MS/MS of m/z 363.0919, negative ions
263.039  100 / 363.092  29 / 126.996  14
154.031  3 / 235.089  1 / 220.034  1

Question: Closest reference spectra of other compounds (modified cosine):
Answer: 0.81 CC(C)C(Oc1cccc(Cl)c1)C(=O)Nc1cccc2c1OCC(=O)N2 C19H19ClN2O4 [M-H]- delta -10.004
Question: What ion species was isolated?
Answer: [M-H]-
Question: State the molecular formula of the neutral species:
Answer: C18H18ClFN2O3
Question: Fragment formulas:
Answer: 126.996 C6H4ClO-
Question: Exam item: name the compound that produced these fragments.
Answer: 5-[2-(4-chlorophenoxy)-3-methylbutanamido]-2-fluorobenzamide
Question: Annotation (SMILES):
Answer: CC(C)C(Oc1ccc(Cl)cc1)C(=O)Nc1ccc(F)c(C(N)=O)c1
Question: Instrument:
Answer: Bruker timsTOF Pro 2
Question: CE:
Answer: 20 eV
Question: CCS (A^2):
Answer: 189.4
